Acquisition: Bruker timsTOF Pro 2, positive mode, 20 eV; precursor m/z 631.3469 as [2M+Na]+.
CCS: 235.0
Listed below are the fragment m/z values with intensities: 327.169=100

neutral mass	304.1787
formula	C17H24N2O3
